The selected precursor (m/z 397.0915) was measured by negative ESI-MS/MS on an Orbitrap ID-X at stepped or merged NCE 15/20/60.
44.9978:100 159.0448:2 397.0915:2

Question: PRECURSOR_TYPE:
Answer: [M+HCOO]-
Question: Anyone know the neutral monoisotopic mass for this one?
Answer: 352.0947
Question: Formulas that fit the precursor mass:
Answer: C21H17FO2S (-0.1 ppm), C13H13FN6O5 (+0.4 ppm), C11H15F3N6O2S (+1.0 ppm), C8H23Cl2N6O3P (-3.8 ppm), C20H16O6 (-4.0 ppm); 59 CHNOPSFCl formulas within 5 ppm
Question: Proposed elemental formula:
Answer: C20H16O6
Question: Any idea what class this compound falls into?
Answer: Naphthalenes
Question: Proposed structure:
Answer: OC1C=CC(O)C23OC12C(O)C=CC31Oc2cccc3cccc(c23)O1
